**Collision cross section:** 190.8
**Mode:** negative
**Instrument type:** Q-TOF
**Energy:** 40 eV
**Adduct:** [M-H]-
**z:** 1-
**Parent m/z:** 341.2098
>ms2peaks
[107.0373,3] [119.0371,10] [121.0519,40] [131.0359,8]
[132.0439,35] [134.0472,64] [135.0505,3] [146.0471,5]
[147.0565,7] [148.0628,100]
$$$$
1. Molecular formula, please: C18H26N6O
2. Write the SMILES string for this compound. CC1(C)C2CCC(CCNC(=O)Cn3cnc4c(N)ncnc43)C1C2
